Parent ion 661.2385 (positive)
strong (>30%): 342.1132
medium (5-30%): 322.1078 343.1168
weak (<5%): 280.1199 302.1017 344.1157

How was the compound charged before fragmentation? [2M+Na]+. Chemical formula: C15H15F2N5O. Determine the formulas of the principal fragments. 342.1132 C15H15F2N5NaO+, 322.1078 C15H14FN5NaO+, 302.1017 C15H13N5NaO+. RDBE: 10. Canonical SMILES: CN(Cc1nc2ccccc2n1C(F)F)C(=O)c1cnn(C)c1. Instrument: Bruker timsTOF Pro 2. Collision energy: stepped 20/40/60 eV. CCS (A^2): 239.7.
